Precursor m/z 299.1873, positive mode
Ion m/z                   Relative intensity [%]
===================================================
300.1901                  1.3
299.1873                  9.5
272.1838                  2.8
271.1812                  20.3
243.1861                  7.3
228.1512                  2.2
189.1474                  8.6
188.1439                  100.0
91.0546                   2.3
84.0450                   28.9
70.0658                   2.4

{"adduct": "[M+H]+", "neutral_mass": "298.1794", "formula": "C17H22N4O", "smiles": "Cn1cc(C(=O)N2CCC(CCc3ccccc3)CC2)nn1", "instrument": "Bruker timsTOF Pro 2", "collision_energy": "20 eV", "ccs": "175.8"}
